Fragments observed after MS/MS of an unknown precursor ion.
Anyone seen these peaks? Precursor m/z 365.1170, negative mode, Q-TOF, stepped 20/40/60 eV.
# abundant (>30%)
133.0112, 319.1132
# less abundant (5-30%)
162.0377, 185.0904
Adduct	[M+HCOO]-
Neutral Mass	320.1195
Neutral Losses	CH2O2 (formic acid from the adduct) to 319.1132
Formula	C16H20N2O3S
Rdbe	8
Smiles	COC1CCOCC1NC(=O)NCc1cc2ccccc2s1
